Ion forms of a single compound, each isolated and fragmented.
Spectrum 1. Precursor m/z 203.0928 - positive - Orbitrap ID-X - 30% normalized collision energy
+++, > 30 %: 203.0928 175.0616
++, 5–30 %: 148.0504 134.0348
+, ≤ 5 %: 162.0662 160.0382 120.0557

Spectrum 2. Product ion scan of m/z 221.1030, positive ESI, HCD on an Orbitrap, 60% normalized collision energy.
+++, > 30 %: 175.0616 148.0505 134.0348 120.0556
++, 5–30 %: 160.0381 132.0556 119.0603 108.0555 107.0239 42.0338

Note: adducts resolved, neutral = 220.0961 from 203.0928 as [M+H-H2O]+, 220.0957 from 221.1030 as [M+H]+.
- Determine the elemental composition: C10H12N4O2
- Fragment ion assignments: from the [M+H-H2O]+ precursor, 175.0616 C8H7N4O+
- Identify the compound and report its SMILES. CCn1cc(C(=O)O)c(-c2cnn(C)c2)n1
